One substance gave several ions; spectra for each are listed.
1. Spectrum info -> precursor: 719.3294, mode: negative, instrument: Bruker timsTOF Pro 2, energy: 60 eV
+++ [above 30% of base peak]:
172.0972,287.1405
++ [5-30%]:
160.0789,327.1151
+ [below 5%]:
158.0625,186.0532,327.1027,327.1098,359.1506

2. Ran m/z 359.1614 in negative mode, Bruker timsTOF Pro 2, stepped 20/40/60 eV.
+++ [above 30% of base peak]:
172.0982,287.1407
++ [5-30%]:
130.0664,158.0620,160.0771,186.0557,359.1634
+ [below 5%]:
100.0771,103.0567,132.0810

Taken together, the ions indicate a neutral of 360.1683 from 719.3294 as [2M-H]-, 360.1687 from 359.1614 as [M-H]-.
Question: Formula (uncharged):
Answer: C19H24N2O5
Question: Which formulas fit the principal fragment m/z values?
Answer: from the [M-H]- precursor, 287.1407 C16H19N2O3-, 172.0982 C8H14NO3-, 160.0771 C10H10NO-, 158.0620 C10H8NO-, 130.0664 C9H8N-
Question: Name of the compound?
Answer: 3-[1-(1-methyl-2-oxo-1,2,3,4-tetrahydroquinolin-4-yl)-N-(oxan-4-yl)formamido]propanoic acid
Question: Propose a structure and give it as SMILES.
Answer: C1CC(N(CCC(=O)O)C(=O)C2CC(=O)N(C)c3ccccc32)CCO1
